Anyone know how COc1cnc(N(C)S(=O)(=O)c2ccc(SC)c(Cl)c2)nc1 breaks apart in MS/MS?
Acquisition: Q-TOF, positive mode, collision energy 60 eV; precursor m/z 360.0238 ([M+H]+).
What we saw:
96.056 / 100; 111.056 / 99; 110.048 / 42; 124.051 / 38; 138.067 / 34; 69.045 / 14; 121.011 / 9; 123.043 / 9
